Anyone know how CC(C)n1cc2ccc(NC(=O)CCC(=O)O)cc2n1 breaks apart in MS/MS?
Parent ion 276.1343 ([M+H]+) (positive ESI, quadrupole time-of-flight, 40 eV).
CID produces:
**BIG PEAKS (30-100%)** 132.0563 134.0719 216.0773
**MID-SIZE PEAKS (5-30%)** 117.0452 135.0635 160.0510 170.0721 188.0829
